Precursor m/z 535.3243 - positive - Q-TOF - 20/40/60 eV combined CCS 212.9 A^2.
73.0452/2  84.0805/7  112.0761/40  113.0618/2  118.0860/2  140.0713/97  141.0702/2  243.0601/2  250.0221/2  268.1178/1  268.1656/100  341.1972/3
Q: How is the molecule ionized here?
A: [2M+H]+
Q: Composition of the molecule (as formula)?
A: C13H21N3O3
Q: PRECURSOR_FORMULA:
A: C26H43N6O6+
Q: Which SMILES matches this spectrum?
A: CC1CC(=O)NCCN1C(=O)CN1CCCCC1=O
